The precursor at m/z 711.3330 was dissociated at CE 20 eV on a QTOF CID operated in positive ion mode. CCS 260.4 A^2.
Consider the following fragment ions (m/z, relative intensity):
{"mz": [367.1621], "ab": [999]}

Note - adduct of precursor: [2M+Na]+
Chemical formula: C17H23F3N2O2
